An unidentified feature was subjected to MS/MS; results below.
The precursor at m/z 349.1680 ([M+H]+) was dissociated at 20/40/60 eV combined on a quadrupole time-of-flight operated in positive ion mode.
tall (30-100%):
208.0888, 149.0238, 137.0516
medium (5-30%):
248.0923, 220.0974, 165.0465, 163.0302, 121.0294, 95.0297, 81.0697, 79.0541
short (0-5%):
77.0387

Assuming [M+H]+, what neutral mass results? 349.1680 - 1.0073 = 348.1607 Da.
58 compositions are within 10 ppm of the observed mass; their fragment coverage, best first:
C17H21FN4O3 +2.7 ppm, 100%
C10H21FN10OS +0.8 ppm, 88%
C12H22ClFN8O +5.2 ppm, 88%
C11H22FN8O2P +5.7 ppm, 88%
C18H25N2O3P +1.3 ppm, 87%
Assigned: C17H21FN4O3; ppm error +2.7; rings + double bonds 9.
What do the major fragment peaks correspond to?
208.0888 C10H11FN3O+, loss of C7H11NO2
165.0465 C8H6FN2O+, loss of C9H16N2O2
163.0302 C8H4FN2O+, loss of C9H18N2O2
137.0516 C7H6FN2+, loss of C10H16N2O3
95.0297 C6H4F+, loss of C11H18N4O3
81.0697 C6H9+, loss of C11H13FN4O3
79.0541 C6H7+, loss of C11H15FN4O3
77.0387 C6H5+, loss of C11H17FN4O3; phenyl
Pieces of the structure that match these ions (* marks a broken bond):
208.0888 *NC(C)c1nc(-c2cccc(F)c2)no1
165.0465 *c1nc(-c2cccc(F)c2)no1
163.0302 *c1nc(-c2cccc(F)c2)no1
95.0297 *c1cccc(F)c1
Verdict: CC(NC(=O)NC1CC(O)C1(C)C)c1nc(-c2cccc(F)c2)no1 (formula C17H21FN4O3).
